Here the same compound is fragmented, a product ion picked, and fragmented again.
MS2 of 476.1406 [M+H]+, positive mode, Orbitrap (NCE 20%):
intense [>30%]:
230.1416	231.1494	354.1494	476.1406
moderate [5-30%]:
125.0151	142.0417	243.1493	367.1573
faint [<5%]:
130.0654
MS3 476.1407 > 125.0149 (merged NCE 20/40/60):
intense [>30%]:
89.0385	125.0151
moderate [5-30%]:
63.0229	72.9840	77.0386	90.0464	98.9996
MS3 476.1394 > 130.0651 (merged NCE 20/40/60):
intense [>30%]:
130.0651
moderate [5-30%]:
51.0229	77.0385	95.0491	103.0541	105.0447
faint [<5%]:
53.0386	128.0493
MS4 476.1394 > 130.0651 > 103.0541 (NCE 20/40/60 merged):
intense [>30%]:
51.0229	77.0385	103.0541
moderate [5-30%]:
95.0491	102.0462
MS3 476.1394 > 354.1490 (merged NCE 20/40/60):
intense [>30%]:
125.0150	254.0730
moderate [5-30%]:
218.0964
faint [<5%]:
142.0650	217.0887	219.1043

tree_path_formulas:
C23H27ClN3O4S+ -(C16H21N3O4S)-> C7H6Cl+
C23H27ClN3O4S+ -(C14H19ClN2O4S)-> C9H8N+ -(CHN)-> C8H7+
1. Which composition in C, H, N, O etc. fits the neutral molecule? C23H26ClN3O4S
2. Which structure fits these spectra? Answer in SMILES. O=S(=O)(CC(=O)NCc1ccccc1Cl)c1cn(CC(=O)N(CC)CC)c2ccccc12
